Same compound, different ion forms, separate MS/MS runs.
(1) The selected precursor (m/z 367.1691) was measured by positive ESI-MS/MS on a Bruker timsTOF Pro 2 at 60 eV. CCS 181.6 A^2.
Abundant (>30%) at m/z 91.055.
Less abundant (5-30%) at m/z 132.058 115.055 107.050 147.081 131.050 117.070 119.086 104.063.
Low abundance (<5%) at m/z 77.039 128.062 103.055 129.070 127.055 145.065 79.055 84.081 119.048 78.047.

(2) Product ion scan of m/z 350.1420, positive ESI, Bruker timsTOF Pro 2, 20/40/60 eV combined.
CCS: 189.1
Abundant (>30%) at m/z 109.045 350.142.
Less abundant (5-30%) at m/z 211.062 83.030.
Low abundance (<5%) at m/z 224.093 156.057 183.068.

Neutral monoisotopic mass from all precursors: 349.1353 from 367.1691 as [M+NH4]+; 349.1347 from 350.1420 as [M+H]+.
Formula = C19H16FN5O
Fragments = from the [M+NH4]+ precursor, 131.050 C9H7O+; 107.050 C7H7O+; 91.055 C7H7+; 77.039 C6H5+
Smiles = CN(Cc1ccccc1F)C(=O)c1ccc(-n2ncc(C#N)c2N)cc1
